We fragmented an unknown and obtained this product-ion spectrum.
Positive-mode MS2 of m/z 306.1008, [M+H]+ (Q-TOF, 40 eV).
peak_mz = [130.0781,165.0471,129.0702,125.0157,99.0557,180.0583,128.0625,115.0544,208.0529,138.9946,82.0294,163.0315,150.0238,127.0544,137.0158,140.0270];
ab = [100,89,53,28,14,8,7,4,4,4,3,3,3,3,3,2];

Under [M+H]+, neutral M equals 306.1008 - 1.0073 = 305.0935 Da.
Taking C15H16ClN3O2 from the 50 candidates at 10 ppm (+1.4 ppm error, RDBE 9).
Peak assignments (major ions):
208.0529 C11H11ClNO+, loss of C4H6N2O
180.0583 C10H11ClN+, loss of C5H6N2O2
165.0471 C10H10Cl+, loss of C5H7N3O2
130.0781 C10H10+, loss of C5H7ClN3O2
129.0702 C10H9+, loss of C5H8ClN3O2
128.0625 C10H8+, loss of C5H9ClN3O2
125.0157 C7H6Cl+, loss of C8H11N3O2; chlorobenzyl
115.0544 C9H7+, loss of C6H10ClN3O2
99.0557 C4H7N2O+, loss of C11H10ClNO
Structural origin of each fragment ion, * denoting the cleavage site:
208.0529 *C(=O)N1CCCC1c1cccc(Cl)c1
180.0583 *N1CCCC1c1cccc(Cl)c1
165.0471 *CCCC(*)c1cccc(Cl)c1
125.0157 *C(*)c1cccc(Cl)c1
Final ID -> O=C(NCc1ccon1)N1CCCC1c1cccc(Cl)c1 | C15H16ClN3O2
